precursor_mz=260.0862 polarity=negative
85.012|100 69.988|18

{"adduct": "[M-H]-", "neutral_mass": "261.0936", "formula": "C13H15N3OS", "precursor_ion": "C13H14N3OS-", "smiles": "CCc1nnsc1C(=O)Nc1ccc(C)cc1C", "instrument": "Bruker timsTOF Pro 2", "collision_energy": "40 eV", "ccs": "161.2"}
